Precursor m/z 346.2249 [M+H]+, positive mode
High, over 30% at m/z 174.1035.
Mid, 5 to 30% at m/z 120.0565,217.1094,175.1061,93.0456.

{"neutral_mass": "345.2165", "formula": "C18H27N5O2", "precursor_ion": "C18H28N5O2+", "fragments": "217.1094 C11H13N4O+; 174.1035 C10H12N3+; 120.0565 C6H6N3+; 93.0456 C5H5N2+", "groups": "methoxy, urea, pyridine", "smiles": "COCC1(CNC(=O)NC(c2nnc3ccccn23)C(C)C)CCC1", "instrument": "Bruker timsTOF Pro 2", "collision_energy": "40 eV", "ccs": "187.6"}
